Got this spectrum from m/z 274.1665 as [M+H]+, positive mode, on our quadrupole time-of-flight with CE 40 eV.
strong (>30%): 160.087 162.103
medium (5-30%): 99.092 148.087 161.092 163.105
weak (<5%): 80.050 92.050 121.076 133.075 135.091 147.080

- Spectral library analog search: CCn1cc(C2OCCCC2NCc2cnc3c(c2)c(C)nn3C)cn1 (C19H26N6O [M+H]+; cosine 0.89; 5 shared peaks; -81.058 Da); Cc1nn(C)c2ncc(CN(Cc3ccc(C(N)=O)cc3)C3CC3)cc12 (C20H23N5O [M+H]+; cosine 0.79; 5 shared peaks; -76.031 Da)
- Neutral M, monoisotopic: 273.1590
- Formula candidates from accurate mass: C14H19N5O (+1.0 ppm), C11H20FN5O2 (-3.2 ppm), C8H21F2N5O3 (-7.4 ppm); 9 CHNOPSFCl formulas within 10 ppm
- Provide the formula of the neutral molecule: C14H19N5O
- Any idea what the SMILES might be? Cc1nn(C)c2ncc(CN3CC(=O)NC(C)C3)cc12
